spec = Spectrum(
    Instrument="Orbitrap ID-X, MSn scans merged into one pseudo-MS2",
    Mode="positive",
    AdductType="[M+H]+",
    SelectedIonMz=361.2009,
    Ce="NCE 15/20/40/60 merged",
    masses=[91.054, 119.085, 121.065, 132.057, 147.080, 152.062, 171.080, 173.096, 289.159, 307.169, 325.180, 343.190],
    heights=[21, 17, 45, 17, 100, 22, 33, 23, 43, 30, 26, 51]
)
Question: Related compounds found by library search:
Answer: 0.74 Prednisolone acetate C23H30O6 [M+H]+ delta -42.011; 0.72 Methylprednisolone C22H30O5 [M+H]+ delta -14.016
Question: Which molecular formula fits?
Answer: C21H28O5
Question: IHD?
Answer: 8
Question: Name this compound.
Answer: prednisolone
Question: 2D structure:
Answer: CC12C=CC(=O)C=C1CCC1C2C(O)CC2(C)C1CCC2(O)C(=O)CO
